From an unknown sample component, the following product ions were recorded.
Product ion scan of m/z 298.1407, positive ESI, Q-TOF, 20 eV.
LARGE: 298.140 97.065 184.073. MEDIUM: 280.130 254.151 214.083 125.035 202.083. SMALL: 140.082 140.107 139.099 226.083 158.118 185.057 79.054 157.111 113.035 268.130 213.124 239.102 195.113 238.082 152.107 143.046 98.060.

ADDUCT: [M+H]+
NEUTRAL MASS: 297.1325
PRECURSOR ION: C13H20N3O5+
FRAGMENTS: 280.130 C13H18N3O4+, 254.151 C12H20N3O3+, 214.083 C8H12N3O4+, 184.073 C7H10N3O3+, 97.065 C6H9O+
NEUTRAL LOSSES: H2O (water) to 280.130
FORMULA: C13H19N3O5
SMILES: C(=O)(Cn1nc(C)oc1=O)N1CCOC(C2CCCO2)C1
NAME: 5-methyl-3-{2-oxo-2-[2-(oxolan-2-yl)morpholin-4-yl]ethyl}-2,3-dihydro-1,3,4-oxadiazol-2-one
